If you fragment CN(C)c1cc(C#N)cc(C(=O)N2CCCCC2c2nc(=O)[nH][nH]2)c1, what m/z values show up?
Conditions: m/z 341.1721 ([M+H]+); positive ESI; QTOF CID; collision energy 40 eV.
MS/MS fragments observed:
145.077 = 1000 "C9H9N2+"; 173.072 = 566 "C10H9N2O+"; 118.065 = 85 "C8H8N+"; 130.053 = 79 "C8H6N2+"; 189.092 = 70; 104.050 = 50 "C7H6N+"; 91.055 = 39; 84.081 = 33 "C5H10N+"; 128.050 = 31 "C9H6N+"; 116.050 = 29 "C8H6N+"; 117.057 = 25 "C8H7N+"; 141.103 = 23; 77.039 = 21 "C6H5+"; 79.055 = 20
CCS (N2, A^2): 187.7
